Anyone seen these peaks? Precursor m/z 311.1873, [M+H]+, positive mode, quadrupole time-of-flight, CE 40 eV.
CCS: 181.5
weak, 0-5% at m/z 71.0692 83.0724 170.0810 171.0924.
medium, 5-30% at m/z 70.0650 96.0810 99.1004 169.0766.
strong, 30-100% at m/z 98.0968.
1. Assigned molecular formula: C18H22N4O
2. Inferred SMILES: CN1CCC(NC(=O)c2nc3ccccc3nc2C2CC2)CC1
